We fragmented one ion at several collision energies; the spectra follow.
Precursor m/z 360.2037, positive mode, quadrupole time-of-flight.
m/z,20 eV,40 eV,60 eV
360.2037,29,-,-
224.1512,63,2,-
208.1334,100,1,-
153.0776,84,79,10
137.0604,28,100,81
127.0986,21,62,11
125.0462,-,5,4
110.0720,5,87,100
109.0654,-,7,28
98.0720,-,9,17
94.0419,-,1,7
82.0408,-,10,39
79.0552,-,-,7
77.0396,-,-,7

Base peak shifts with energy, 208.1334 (C12H18NO2+) first, then 110.0720 (C5H8N3+) at the top of the ramp.
What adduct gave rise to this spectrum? [M+H]+
Main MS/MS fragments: 224.1512 C10H18N5O+, 208.1334 C12H18NO2+, 153.0776 C6H9N4O+, 137.0604 C8H9O2+, 127.0986 C5H11N4+, 110.0720 C5H8N3+, 109.0654 C7H9O+, 98.0720 C4H8N3+
Give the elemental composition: C18H25N5O3
What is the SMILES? CCn1ncnc1CNC(=O)N1Cc2ccc(OC)cc2OC(C)(C)C1
